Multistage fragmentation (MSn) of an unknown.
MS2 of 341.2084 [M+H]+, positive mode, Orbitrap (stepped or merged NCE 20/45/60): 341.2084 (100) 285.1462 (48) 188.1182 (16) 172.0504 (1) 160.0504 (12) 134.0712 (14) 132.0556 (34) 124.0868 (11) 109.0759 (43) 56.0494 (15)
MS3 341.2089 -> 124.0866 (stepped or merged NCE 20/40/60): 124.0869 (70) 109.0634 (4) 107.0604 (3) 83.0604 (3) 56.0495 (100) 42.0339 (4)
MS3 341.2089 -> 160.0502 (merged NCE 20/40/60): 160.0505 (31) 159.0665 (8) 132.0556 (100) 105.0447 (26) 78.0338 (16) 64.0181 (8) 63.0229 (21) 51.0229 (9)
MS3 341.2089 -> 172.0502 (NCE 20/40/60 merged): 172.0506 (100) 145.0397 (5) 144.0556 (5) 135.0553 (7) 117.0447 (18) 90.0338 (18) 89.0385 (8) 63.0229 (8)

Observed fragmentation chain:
C18H25N6O+ -(C12H15N3O)-> C6H10N3+
C18H25N6O+ -(C10H19N3)-> C8H6N3O+
{"formula": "C18H24N6O", "smiles": "CCC(C)n1ncc2c(C(=O)Nc3c(C)nn(C)c3C)cc(C)nc21"}
